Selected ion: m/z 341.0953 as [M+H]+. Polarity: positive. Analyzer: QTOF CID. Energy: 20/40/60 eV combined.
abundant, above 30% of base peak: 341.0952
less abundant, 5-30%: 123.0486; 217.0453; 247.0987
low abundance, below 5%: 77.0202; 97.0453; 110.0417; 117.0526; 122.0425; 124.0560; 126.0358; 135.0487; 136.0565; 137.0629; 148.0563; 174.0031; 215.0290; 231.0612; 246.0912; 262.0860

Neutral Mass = 340.0869
Precursor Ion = C13H17F4N2O2S+
Fragments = 246.0912 C12H12F4N+; 231.0612 C9H12FN2O2S+; 97.0453 C6H6F+
Formula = C13H16F4N2O2S
Rdbe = 5
Smiles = CNS(=O)(=O)c1ccc(N2CCCC(C(F)(F)F)C2)c(F)c1
